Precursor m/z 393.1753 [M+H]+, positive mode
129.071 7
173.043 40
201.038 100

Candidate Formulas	C19H22F6N2 (-1.8 ppm), C22H24N4OS (+2.4 ppm), C24H22F2N2O (-5.1 ppm), C16H27Cl2FN6 (+5.6 ppm), C19H20N8O2 (-7.4 ppm); 114 CHNOPSFCl formulas within 10 ppm
Formula	C22H24N4OS
Fragments	201.038 C12H9OS+, 173.043 C11H9S+
Groups	amide; benzene ring; piperidine; thiophene
Smiles	Cc1ccc(-c2ccsc2C(=O)N2CCC(N(C)c3cccnn3)CC2)cc1
Instrument	Bruker timsTOF Pro 2
Collision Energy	40 eV
Ccs	191.2
